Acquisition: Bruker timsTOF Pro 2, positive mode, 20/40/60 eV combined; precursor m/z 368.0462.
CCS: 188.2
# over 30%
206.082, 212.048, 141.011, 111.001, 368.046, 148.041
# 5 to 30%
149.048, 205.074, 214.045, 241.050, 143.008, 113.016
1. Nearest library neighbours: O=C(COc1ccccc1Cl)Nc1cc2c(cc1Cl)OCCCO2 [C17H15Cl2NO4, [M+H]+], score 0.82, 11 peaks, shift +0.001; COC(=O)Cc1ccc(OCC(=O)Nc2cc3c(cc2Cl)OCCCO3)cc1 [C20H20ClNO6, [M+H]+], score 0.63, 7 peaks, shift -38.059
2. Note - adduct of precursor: [M+H]+
3. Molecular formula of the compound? C17H15Cl2NO4
4. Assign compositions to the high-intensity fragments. 212.048 C10H11ClNO2+, 206.082 C11H12NO3+, 148.041 C8H6NO2+, 141.011 C7H6ClO+, 111.001 C6H4Cl+
5. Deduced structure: O=C(COc1ccc(Cl)cc1)Nc1cc2c(cc1Cl)OCCCO2
6. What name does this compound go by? N-(8-chloro-3,4-dihydro-2H-1,5-benzodioxepin-7-yl)-2-(4-chlorophenoxy)acetamide
